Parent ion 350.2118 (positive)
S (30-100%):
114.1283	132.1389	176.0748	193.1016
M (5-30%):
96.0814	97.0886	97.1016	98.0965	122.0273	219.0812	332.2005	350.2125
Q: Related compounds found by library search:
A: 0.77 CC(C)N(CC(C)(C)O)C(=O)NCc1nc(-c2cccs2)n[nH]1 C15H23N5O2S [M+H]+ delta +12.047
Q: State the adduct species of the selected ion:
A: [M+H]+
Q: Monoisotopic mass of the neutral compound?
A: 349.2035
Q: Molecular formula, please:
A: C15H31N3O4S
Q: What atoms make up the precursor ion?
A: C15H32N3O4S+
Q: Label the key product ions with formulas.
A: 332.2005 C15H30N3O3S+; 219.0812 C8H15N2O3S+; 176.0748 C7H14NO2S+; 132.1389 C7H18NO+; 114.1283 C7H16N+; 98.0965 C6H12N+; 97.1016 C7H13+; 96.0814 C6H10N+
Q: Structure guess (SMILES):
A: CCC(CC)C(O)CNC(=O)NCC1CCN(S(C)(=O)=O)CC1
Q: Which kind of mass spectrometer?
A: Bruker timsTOF Pro 2
Q: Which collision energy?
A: stepped 20/40/60 eV
Q: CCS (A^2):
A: 180.7
